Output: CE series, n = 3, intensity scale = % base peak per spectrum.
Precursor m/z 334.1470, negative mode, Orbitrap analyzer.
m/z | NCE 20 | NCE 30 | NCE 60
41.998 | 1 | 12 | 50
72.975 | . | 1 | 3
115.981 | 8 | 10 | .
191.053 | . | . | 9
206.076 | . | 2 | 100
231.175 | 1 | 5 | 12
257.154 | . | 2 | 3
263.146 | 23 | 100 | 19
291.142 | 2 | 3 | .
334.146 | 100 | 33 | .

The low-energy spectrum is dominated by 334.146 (C18H24NO3S-), the high-energy spectrum by 206.076 (C12H14OS-).
{"adduct": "[M-H]-", "fragments": "263.146 C16H23OS-; 231.175 C16H23O-; 206.076 C12H14OS-; 115.981 C3H2NO2S-; 41.998 CNO-", "formula": "C18H25NO3S", "smiles": "CC(C)(C)c1cc(CC2SC(=O)NC2=O)cc(C(C)(C)C)c1O"}
